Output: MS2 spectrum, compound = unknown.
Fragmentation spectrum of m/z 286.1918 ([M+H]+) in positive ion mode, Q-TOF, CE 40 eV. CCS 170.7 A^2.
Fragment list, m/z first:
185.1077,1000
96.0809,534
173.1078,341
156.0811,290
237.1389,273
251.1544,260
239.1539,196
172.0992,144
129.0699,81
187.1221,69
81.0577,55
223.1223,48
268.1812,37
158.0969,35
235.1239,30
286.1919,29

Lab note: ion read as [M+H]+, so M = 286.1918 - 1.0073 = 285.1845 Da.
Even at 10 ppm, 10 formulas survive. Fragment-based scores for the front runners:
C17H23N3O +1.4 ppm, 82%
C14H24FN3O2 -2.6 ppm, 18%
C7H21F2N9O +2.8 ppm, 62%
C15H28NO2P -4.4 ppm, 34%
C10H20FN9 +6.9 ppm, 74%
For C17H23N3O, m/z 239.1539 corresponds to C16H19N2+; C10H20FN9 offers no such fragment.
Formula C17H23N3O matches the most product ion signal (+1.4 ppm, 8 rings plus double bonds).
Assigned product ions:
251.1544 C17H19N2+, loss of H5NO
239.1539 C16H19N2+, loss of CH5NO
237.1389 C16H17N2+, loss of CH7NO
185.1077 C12H13N2+, loss of C5H11NO
173.1078 C11H13N2+, loss of C6H11NO
156.0811 C11H10N+, loss of C6H14N2O
96.0809 C6H10N+, loss of C11H14N2O
This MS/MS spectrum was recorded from OC1(CN)CCN(c2cc(C)c3ccc(C)cc3n2)CC1, which has the formula C17H23N3O.
